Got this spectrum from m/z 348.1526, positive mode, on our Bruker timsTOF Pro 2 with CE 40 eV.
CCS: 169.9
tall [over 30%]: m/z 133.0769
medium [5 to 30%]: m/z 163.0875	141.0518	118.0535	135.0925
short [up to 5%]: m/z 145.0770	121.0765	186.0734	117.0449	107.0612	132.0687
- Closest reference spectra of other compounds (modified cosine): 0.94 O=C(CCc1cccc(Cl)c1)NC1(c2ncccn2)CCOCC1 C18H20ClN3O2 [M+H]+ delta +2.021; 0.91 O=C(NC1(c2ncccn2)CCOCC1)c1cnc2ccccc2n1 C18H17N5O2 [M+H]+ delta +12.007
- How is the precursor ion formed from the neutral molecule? [M+H]+
- Based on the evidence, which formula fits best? C18H19F2N3O2
- Structure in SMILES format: O=C(CCc1cccc(F)c1F)NC1(c2ncccn2)CCOCC1
